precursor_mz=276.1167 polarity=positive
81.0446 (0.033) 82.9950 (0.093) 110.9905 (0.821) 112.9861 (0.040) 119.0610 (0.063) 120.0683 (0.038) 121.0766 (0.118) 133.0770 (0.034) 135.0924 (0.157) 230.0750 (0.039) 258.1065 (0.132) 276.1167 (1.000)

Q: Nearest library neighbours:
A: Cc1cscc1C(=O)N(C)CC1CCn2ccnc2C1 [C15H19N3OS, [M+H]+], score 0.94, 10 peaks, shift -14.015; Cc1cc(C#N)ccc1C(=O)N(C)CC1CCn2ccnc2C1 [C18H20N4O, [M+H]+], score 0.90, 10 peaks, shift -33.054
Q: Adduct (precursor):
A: [M+H]+
Q: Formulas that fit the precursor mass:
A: C8H16F3N3O4 (+0.5 ppm), C14H17N3OS (+0.7 ppm), C12H19FNO3P (+2.8 ppm), C7H14FN9S (+6.3 ppm), C6H13F4N7O (-8.5 ppm); 25 CHNOPSFCl formulas within 10 ppm
Q: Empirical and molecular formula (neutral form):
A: C14H17N3OS
Q: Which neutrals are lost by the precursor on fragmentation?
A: H2O (water) to 258.1065
Q: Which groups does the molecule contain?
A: amide, thiophene, imidazole
Q: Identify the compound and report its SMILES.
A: CN(CC1CCn2ccnc2C1)C(=O)c1ccsc1
Q: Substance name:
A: N-({5H,6H,7H,8H-imidazo[1,2-a]pyridin-7-yl}methyl)-N-methylthiophene-3-carboxamide
Q: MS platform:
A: Bruker timsTOF Pro 2
Q: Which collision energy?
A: 20/40/60 eV combined
Q: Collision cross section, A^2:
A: 161.4
